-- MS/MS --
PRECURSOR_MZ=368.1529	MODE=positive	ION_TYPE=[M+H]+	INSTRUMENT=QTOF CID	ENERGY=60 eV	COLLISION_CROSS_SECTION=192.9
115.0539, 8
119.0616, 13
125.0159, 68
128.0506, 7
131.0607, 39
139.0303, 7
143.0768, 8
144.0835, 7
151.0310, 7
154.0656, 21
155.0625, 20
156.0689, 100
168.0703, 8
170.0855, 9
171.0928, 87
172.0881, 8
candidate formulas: C12H24F3NO8 (+0.6 ppm), C18H25NO5S (+0.8 ppm), C21H22ClN3O (+1.3 ppm), C17H28Cl2FNO2 (-6.8 ppm), C13H23F2N5O3S (-9.1 ppm); 76 CHNOPSFCl formulas within 10 ppm
formula: C21H22ClN3O
fragments: 172.0881 C9H15ClN+, 156.0689 C10H8N2+, 155.0625 C9H12Cl+, 154.0656 C11H8N+, 125.0159 C7H6Cl+
smiles: C1C=C(c2c[nH]c3ncccc23)CCN1CC(O)Cc1cccc(Cl)c1
